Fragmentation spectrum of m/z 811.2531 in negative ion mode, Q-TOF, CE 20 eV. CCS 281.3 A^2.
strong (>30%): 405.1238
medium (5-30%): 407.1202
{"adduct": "[2M-H]-", "formula": "C21H19ClN6O"}
